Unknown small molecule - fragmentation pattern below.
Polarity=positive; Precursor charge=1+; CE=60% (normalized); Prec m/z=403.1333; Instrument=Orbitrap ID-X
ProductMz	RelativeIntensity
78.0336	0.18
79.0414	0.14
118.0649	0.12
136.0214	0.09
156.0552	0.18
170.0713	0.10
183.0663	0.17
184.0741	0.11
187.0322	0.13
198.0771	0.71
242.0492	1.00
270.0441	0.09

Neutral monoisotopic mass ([M+H]+): 403.1333 - 1.0073 = 402.1260 Da
Mass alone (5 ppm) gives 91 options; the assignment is C21H18N6OS, error -0.6 ppm, RDBE 16.
Fragment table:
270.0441 C12H8N5OS+, loss of C9H11N
242.0492 C11H8N5S+, loss of C10H11NO
198.0771 C10H8N5+, loss of C11H11NOS
136.0214 C7H6NS+, loss of C14H13N5O
118.0649 C8H8N+, loss of C13H11N5OS
79.0414 C5H5N+, loss of C16H14N5OS
78.0336 C5H4N+, loss of C16H15N5OS
Putative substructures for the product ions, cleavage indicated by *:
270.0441 *C(=O)CSc1nnc2ccc(-c3cccnc3)nn12
242.0492 *CSc1nnc2ccc(-c3cccnc3)nn12
198.0771 *c1nnc2ccc(-c3cccnc3)nn12
79.0414 *c1cccnc1
What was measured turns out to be O=C(CSc1nnc2ccc(-c3cccnc3)nn12)N1CCCc2ccccc21, i.e. C21H18N6OS.
